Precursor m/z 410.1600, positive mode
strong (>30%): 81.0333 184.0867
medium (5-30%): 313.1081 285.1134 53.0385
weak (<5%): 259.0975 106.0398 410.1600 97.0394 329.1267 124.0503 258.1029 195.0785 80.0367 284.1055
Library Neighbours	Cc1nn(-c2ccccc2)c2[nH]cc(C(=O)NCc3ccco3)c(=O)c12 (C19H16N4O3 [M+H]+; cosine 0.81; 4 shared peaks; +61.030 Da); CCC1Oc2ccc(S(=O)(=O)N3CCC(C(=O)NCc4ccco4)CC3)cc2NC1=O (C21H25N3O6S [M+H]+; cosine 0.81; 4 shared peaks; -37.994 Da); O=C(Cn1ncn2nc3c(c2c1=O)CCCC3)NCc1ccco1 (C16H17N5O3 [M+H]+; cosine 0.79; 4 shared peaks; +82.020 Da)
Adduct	[M+H]+
Neutral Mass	409.1539
Candidate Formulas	C18H24ClN5O4 (+2.5 ppm), C24H19N5O2 (-2.8 ppm), C22H18F3N5 (+3.2 ppm), C10H28ClN7O6S (+4.1 ppm), C16H25F6NO2S (+4.2 ppm); 69 CHNOPSFCl formulas within 5 ppm
Formula	C24H19N5O2
Fragments	313.1081 C19H13N4O+, 285.1134 C18H13N4+, 81.0333 C5H5O+, 53.0385 C4H5+
Rdbe	18
Groups	amide; aniline nitrogen; benzene ring; furan; imidazole
Smiles	O=C(NCc1ccco1)c1cccc(Nc2c(-c3ccccc3)nc3cnccn23)c1
Name	N-[(FURAN-2-YL)METHYL]-3-({2-PHENYLIMIDAZO[1,2-A]PYRAZIN-3-YL}AMINO)BENZAMIDE
Instrument	Orbitrap ID-X
Collision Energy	45% (normalized)
